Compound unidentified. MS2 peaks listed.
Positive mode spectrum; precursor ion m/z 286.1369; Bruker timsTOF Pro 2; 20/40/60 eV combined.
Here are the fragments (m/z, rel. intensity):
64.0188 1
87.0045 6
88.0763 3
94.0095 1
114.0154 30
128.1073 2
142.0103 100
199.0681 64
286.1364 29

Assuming [M+H]+, subtracting the adduct gives 286.1369 - 1.0073 = 285.1296 Da for the neutral.
10 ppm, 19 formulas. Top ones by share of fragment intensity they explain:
C8H23N5O2S2 +1.1 ppm, 97%
C13H17F2N3O2 +2.6 ppm, 100%
C10H24ClN3O2S +6.5 ppm, 97%
C9H24N3O3PS +7.1 ppm, 99%
Tie-break: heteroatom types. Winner C13H17F2N3O2 (+2.6 ppm, RDBE 6); runner-up C9H24N3O3PS needs more element kinds.
Here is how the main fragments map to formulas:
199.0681 C9H9F2N2O+, loss of morpholine (C4H9NO)
142.0103 C6H2F2NO+, loss of C7H16N2O
114.0154 C5H2F2N+, loss of C8H16N2O2
Annotated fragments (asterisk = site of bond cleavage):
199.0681 *C(C)CNC(=O)c1c(F)cncc1F
142.0103 *C(=O)c1c(F)cncc1F
114.0154 *c1c(F)cncc1F
It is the C13H17F2N3O2 compound drawn as CC(CNC(=O)c1c(F)cncc1F)N1CCOCC1.
